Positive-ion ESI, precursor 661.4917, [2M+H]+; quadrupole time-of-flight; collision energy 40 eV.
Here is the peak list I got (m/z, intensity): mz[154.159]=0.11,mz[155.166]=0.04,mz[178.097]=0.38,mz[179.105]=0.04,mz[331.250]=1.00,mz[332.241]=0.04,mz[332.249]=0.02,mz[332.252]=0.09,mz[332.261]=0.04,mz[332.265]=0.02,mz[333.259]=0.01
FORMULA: C19H30N4O
NAME: 1-(cyclohexylmethyl)-1-cyclopropyl-3-(5-cyclopropyl-1-ethyl-1H-pyrazol-3-yl)urea
SMILES: CCn1nc(NC(=O)N(CC2CCCCC2)C2CC2)cc1C1CC1
